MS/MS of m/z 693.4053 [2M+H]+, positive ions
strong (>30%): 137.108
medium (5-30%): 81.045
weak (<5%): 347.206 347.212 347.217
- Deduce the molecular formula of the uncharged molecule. C16H25F3N4O
- Which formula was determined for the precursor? C32H51F6N8O2+
- Propose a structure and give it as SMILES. CC(=O)N1CC(NCc2cnn(C(C)(C)C)c2)CCC1C(F)(F)F
- Library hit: 1-(5-{[(1-tert-butyl-1H-pyrazol-4-yl)methyl]amino}-2-(trifluoromethyl)piperidin-1-yl)ethan-1-one
- Which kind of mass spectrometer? Bruker timsTOF Pro 2
- Which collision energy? 40 eV
- CCS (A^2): 250.6
